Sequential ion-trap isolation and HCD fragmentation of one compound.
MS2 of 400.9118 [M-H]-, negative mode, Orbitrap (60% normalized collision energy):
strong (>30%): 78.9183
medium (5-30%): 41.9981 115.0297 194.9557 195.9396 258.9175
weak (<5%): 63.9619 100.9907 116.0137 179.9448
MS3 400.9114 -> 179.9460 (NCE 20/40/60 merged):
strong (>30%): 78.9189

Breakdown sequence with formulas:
C12H7BrClN4O3S- -(C5H4ClN3O3S)-> C7H3BrN-
Q: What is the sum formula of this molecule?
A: C12H8BrClN4O3S
Q: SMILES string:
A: N#Cc1cc(Br)cc(S(=O)(=O)NC(=O)Cn2cc(Cl)cn2)c1
